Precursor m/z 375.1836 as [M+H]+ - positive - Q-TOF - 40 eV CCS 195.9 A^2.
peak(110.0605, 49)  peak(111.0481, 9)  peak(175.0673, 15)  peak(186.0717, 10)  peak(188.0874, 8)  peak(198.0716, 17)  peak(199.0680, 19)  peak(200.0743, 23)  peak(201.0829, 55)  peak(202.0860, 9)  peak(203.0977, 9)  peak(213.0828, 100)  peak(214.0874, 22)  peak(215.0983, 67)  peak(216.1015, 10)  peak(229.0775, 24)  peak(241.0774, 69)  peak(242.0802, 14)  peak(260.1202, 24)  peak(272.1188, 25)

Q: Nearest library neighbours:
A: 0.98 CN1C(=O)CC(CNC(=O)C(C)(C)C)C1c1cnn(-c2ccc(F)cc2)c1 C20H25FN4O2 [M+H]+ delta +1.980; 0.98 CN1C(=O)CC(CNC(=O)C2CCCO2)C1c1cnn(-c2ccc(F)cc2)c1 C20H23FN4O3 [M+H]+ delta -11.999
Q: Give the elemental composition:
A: C19H23FN4O3
Q: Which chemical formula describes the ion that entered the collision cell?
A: C19H24FN4O3+
Q: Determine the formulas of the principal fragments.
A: 272.1188 C15H15FN3O+, 260.1202 C14H15FN3O+, 241.0774 C14H10FN2O+, 229.0775 C13H10FN2O+, 215.0983 C13H12FN2+, 213.0828 C13H10FN2+, 201.0829 C12H10FN2+, 110.0605 C6H8NO+
Q: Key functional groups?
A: amide; lactam; methoxy; benzene ring; pyrazole; aryl fluoride
Q: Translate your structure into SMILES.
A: COC(C)C(=O)NCC1CC(=O)N(C)C1c1cnn(-c2ccc(F)cc2)c1
